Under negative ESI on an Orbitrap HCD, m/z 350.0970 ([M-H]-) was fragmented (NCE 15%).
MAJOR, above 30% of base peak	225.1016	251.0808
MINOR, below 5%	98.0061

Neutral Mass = 351.1041
Formula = C19H17N3O2S
Precursor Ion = C19H16N3O2S-
Smiles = Cc1ccccc1C(=O)Nc1ccccc1NC(=O)Nc1cccs1
